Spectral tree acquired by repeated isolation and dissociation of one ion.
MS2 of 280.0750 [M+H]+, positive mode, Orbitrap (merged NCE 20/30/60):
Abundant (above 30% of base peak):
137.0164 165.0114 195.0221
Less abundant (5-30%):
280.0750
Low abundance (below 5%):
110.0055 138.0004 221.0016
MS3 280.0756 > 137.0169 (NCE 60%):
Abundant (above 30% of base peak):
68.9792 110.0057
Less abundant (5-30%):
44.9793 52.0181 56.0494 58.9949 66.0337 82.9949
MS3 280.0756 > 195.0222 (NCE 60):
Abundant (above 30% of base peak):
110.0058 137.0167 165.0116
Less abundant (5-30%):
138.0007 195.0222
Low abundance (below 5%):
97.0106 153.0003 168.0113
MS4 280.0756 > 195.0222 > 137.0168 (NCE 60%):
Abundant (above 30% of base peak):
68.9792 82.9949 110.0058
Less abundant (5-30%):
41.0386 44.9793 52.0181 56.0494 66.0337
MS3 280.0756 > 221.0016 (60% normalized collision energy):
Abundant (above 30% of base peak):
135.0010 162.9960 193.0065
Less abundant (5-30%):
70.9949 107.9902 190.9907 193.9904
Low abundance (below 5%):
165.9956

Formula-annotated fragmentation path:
C12H14N3O3S+ -(C6H9NO3)-> C6H5N2S+
C12H14N3O3S+ -(C4H7NO)-> C8H7N2O2S+ -(C2H2O2)-> C6H5N2S+
C12H14N3O3S+ -(C3H9N)-> C9H5N2O3S+
Question: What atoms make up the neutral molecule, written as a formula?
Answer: C12H13N3O3S
Question: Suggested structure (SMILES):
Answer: CC(C)NC(=O)Nc1nc2cc3c(cc2s1)OCO3
